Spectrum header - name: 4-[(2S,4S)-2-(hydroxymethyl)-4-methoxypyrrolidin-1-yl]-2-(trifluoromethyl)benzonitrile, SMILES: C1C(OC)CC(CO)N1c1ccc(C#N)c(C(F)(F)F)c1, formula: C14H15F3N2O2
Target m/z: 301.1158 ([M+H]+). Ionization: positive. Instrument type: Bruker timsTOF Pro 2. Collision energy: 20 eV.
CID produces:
large [30-100%]: m/z 301.1163 [C14H16F3N2O2+]	269.0903 [C13H12F3N2O+]	283.1054 [C14H14F3N2O+]	251.0796 [C13H10F3N2+]
medium [5-30%]: m/z 225.0634 [C11H8F3N2+]	213.0643 [C10H8F3N2+]	243.0747 [C11H10F3N2O+]
CCS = 168.7
